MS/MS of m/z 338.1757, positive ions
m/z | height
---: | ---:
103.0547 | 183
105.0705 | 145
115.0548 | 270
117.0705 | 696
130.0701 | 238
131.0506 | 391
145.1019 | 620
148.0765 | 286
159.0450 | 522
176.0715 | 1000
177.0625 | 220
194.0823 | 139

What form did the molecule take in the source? [M+H]+. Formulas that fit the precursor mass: C15H29Cl2N3O (-1.0 ppm), C21H23NO3 (+1.9 ppm), C11H24FN7O2S (-3.6 ppm), C16H24ClN5O (+4.4 ppm); 36 CHNOPSFCl formulas within 10 ppm. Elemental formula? C21H23NO3. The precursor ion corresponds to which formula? C21H24NO3+. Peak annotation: 176.0715 C10H10NO2+, 159.0450 C10H7O2+, 148.0765 C9H10NO+, 145.1019 C11H13+, 131.0506 C9H7O+, 117.0705 C9H9+, 115.0548 C9H7+, 103.0547 C8H7+. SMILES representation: C(CC(=O)NC1(c2ccccc2C)CCC1)c1ccccc1C(=O)O. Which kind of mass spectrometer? Bruker timsTOF Pro 2. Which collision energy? stepped 20/40/60 eV. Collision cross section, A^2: 177.1.
